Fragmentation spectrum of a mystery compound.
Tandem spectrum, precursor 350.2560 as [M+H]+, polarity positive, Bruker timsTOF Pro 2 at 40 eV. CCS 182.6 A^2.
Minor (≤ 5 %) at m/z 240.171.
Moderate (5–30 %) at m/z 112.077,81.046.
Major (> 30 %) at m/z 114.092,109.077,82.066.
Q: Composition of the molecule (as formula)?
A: C18H31N5O2
Q: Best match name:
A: 1-[(1-ethyl-1H-pyrazol-4-yl)methyl]-4-[(2S,4S)-4-methoxy-1-methylpyrrolidine-2-carbonyl]-1,4-diazepane
Q: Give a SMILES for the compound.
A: N1(Cc2cnn(CC)c2)CCCN(C(=O)C2CC(OC)CN2C)CC1
